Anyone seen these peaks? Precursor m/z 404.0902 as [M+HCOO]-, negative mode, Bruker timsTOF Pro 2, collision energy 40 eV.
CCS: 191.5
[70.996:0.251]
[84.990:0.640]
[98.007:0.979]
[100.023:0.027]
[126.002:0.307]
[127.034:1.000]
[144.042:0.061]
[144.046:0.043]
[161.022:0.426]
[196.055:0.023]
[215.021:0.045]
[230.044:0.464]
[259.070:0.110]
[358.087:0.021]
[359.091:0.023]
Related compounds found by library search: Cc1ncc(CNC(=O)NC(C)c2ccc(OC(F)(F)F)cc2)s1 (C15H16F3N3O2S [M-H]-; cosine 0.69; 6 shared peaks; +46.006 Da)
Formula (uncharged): C15H16F3N3O2S
What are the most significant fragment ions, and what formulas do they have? 127.034 C5H7N2S-; 98.007 C4H4NS-; 84.990 CF3O-
Which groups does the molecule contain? urea; benzene ring; thiazole; trifluoromethyl
Which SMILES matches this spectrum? Cc1ncsc1CNC(=O)NC(C)c1ccc(OC(F)(F)F)cc1
